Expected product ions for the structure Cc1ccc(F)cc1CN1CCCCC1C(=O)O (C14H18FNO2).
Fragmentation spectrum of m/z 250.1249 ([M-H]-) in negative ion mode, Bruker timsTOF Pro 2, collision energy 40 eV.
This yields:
            peak_mz  relative abundance
=======================================
            95.0507                   3
           109.0460                  24
           123.0618                  76
           128.0710                 100
           250.1204                   5
